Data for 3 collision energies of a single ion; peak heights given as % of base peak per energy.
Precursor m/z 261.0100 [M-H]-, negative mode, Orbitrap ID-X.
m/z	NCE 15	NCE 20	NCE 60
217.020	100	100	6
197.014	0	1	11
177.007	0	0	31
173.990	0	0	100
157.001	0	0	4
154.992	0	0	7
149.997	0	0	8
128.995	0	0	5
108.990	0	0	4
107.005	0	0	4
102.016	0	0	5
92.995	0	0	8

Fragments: 217.020 C6H3F6N2-; 197.014 C6H2F5N2-; 177.007 C6HF4N2-
Formula: C7H4F6N2O2
Smiles: n1(C)nc(C(F)(F)F)c(C(=O)O)c1C(F)(F)F
Name: 1-methyl-3,5-bis(trifluoromethyl)-1H-pyrazole-4-carboxylic acid
